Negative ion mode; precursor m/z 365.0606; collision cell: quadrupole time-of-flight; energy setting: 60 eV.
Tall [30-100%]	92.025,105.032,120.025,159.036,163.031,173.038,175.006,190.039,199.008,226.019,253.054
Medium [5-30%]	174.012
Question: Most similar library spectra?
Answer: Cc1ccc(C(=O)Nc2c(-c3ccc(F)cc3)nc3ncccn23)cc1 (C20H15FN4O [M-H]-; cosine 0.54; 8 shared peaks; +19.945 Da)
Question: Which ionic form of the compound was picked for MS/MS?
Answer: [M-H]-
Question: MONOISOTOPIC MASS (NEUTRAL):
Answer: 366.0684
Question: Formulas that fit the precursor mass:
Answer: C13H19ClF4O3S (-0.2 ppm), C19H12ClFN4O (-1.3 ppm), C17H11FN6OS (-5.6 ppm), C11H13ClF2N6O4 (+6.5 ppm), C9H15ClF4N6OS (+7.1 ppm); 158 CHNOPSFCl formulas within 10 ppm
Question: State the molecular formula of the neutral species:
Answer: C19H12ClFN4O
Question: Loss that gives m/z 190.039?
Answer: C7H7ClFNO
Question: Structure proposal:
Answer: O=C(Nc1c(-c2ccc(F)cc2)nc2ncccn12)c1ccc(Cl)cc1
